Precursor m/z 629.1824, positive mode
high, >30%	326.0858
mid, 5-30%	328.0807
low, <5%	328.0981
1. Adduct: [2M+Na]+
2. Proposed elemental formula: C13H21NO3S2
3. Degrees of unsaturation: 4
4. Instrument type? Bruker timsTOF Pro 2
5. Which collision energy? 60 eV
6. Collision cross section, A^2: 253.9
